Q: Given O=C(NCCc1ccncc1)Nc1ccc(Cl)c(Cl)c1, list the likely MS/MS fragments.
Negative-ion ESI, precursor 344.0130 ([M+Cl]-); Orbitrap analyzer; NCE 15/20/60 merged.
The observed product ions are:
41.998   0.255 CNO-
159.972   0.447 C6H4Cl2N-
202.978   0.264 C7H5Cl2N2O-
308.036   1.000 C14H12Cl2N3O-
344.013   0.350
